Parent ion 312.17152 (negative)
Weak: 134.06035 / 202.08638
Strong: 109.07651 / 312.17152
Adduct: [M-H]-
Neutral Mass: 313.1790
Formula: C18H23N3O2
Fragments: 109.07651 C6H9N2-
Groups: amide; ketone; benzene ring; pyrazole
Smiles: CC(=O)c1ccc(NC(=O)C(C)Cn2nc(C)c(C)c2C)cc1
Instrument: Orbitrap ID-X
Collision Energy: merged NCE 20/45/60
